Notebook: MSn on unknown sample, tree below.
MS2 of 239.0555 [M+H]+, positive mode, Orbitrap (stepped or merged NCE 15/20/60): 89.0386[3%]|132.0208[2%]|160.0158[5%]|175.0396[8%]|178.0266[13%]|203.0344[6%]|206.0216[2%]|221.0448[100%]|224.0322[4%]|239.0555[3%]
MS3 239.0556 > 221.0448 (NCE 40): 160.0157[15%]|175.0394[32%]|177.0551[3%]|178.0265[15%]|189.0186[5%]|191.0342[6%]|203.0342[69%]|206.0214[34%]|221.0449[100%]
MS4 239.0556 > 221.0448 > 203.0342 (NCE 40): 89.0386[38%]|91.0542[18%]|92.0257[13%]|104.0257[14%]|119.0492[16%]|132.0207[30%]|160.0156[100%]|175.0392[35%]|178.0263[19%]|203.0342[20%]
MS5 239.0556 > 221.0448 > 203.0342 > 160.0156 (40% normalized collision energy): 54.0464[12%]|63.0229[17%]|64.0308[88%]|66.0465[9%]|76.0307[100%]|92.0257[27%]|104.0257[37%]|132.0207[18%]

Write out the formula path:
C11H11O6+ -(H2O)-> C11H9O5+ -(H2O)-> C11H7O4+ -(C2H3O)-> C9H4O3+
- Formula: C11H10O6
- Predicted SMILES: COc1cc2c(c(O)c1C(=O)O)C(=O)OCC2
